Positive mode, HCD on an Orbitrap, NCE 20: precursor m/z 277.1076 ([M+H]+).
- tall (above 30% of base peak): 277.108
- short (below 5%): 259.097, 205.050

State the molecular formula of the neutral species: C15H16O5
Compound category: Benzopyrans / 1-benzopyrans
Predicted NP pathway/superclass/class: Polyketides / Chromanes
Translate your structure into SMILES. Cc1cc(=O)c2c(O)c3c(cc2o1)OC(C(C)(C)O)C3
What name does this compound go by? Visammiol
Family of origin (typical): Apiaceae
